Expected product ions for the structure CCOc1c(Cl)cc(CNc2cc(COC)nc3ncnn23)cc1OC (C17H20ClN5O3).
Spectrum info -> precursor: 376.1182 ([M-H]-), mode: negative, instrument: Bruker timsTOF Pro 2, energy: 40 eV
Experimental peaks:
> 30 %: 162.0427 331.0482 332.0558 346.0718. 5–30 %: 134.0477 147.0539 163.0629 177.0653 182.0018 254.1054 275.0351 281.0936 282.0996 296.0783 305.0440 316.0615.
Collision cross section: 195.7
